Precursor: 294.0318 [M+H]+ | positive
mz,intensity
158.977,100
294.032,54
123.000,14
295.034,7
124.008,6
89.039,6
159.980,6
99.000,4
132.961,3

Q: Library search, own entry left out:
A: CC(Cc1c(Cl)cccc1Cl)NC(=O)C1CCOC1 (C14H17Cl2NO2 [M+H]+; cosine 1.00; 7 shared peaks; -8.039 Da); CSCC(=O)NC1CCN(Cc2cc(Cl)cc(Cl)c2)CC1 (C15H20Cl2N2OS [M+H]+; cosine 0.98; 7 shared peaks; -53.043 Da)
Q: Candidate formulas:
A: C12H9Cl2N5 (+3.5 ppm), C12H8ClF4NO (+5.0 ppm), C8HF2N9O2 (+8.2 ppm); 61 CHNOPSFCl formulas within 10 ppm
Q: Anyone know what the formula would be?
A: C12H9Cl2N5
Q: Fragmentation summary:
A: 158.977 C7H5Cl2+, 123.000 C7H4Cl+, 89.039 C7H5+
Q: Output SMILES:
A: Nc1ncnc2c1ncn2Cc1cc(Cl)ccc1Cl
Q: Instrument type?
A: Bruker timsTOF Pro 2
Q: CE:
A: stepped 20/40/60 eV
Q: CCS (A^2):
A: 162.9
